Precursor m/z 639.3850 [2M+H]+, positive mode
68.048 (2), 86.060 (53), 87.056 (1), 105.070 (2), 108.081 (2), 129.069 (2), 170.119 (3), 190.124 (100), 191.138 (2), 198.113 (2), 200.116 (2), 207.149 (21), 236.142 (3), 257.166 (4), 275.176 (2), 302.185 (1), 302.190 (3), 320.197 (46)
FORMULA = C17H25N3O3
FRAGMENTS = 320.197 C17H26N3O3+; 257.166 C16H21N2O+; 207.149 C12H19N2O+; 190.124 C12H16NO+; 86.060 C4H8NO+
GROUPS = amide, alcohol, secondary amine, benzene ring, pyrrolidine
NAME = (2R,4S)-4-hydroxy-N-{[3-(2-methylbutanamido)phenyl]methyl}pyrrolidine-2-carboxamide
SMILES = CCC(C)C(=O)Nc1cccc(CNC(=O)C2CC(O)CN2)c1
INSTRUMENT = Bruker timsTOF Pro 2
COLLISION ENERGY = 60 eV
CCS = 245.2
